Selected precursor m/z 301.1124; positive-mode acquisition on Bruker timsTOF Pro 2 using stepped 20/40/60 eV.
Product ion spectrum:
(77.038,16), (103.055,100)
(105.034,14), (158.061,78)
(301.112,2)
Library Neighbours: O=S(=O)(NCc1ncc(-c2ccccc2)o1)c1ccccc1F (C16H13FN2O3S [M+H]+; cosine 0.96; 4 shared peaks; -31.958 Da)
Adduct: [M+H]+
Formula: C15H16N4OS
Precursor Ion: C15H17N4OS+
Fragments: 158.061 C10H8NO+, 77.038 C6H5+
Diagnostic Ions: 77.038 = phenyl
Smiles: CCc1nnc(SCc2ncc(-c3ccccc3)o2)n1C
